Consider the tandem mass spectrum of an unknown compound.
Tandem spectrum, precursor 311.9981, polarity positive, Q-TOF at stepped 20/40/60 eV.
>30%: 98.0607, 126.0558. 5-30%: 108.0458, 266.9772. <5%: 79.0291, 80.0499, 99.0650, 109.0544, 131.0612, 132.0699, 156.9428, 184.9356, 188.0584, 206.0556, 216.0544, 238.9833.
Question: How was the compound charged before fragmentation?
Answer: [M+H]+
Question: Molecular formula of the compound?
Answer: C11H10BrN3O3
Question: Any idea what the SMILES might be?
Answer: NC(=O)C1(c2nc(-c3ccc(Br)o3)no2)CCC1
